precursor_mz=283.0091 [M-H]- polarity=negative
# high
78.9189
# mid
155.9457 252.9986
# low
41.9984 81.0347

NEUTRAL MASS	284.0160
FORMULA	C11H13BrN2O2
FRAGMENTS	252.9986 C10H10BrN2O-; 155.9457 C5H3BrN-; 78.9189 Br-; 41.9984 CNO-
SMILES	O=C(NC1(CCO)CC1)c1ccncc1Br
INSTRUMENT	Orbitrap ID-X
COLLISION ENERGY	30% (normalized)
